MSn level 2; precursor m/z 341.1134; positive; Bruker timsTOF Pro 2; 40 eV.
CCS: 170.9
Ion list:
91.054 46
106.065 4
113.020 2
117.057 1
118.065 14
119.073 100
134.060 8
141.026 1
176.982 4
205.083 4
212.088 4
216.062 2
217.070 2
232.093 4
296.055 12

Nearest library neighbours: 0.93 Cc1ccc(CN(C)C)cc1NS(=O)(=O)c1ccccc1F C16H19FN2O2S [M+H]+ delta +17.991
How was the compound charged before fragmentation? [M+H]+
Formula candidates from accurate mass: C7H20F3N6O2PS (+0.9 ppm), C16H18F2N2O2S (+1.2 ppm), C11H19ClF2N6S (+3.7 ppm); 89 CHNOPSFCl formulas within 10 ppm
Molecular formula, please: C16H18F2N2O2S
Write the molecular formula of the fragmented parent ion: C16H19F2N2O2S+
m/z 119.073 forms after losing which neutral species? C8H10F2NO2S
Structurally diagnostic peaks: 91.054 = benzyl/tropylium
SMILES: Cc1ccc(CN(C)C)cc1NS(=O)(=O)c1cccc(F)c1F
Name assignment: N-{5-[(dimethylamino)methyl]-2-methylphenyl}-2,3-difluorobenzene-1-sulfonamide
